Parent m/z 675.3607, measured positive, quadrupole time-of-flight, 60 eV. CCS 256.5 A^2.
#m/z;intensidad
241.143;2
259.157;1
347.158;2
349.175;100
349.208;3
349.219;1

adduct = [2M+Na]+
formula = C17H22N6O
fragments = 349.175 C17H22N6NaO+
groups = amide; pyrrolidine; pyrazole
smiles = O=C(Cn1cccn1)N1CC(c2nc(C3CC3)n[nH]2)C(C2CC2)C1
